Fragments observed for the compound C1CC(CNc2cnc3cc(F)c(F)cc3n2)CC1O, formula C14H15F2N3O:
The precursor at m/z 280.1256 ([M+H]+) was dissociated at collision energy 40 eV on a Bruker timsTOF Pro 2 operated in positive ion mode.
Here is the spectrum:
   Product m/z         I(rel)
        77.039              6
        79.055             37
        81.071             55
       155.042              3
       165.026             74
       167.042             20
       182.053             48
       194.053            100
